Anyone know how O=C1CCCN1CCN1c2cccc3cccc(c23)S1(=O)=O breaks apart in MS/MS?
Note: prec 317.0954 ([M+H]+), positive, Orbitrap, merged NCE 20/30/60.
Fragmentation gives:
112.0753	100	C6H10NO+
69.0332	25	C4H5O+
317.0955	16	C16H17N2O3S+
84.0804	10	C5H10N+
44.0493	3	C2H6N+
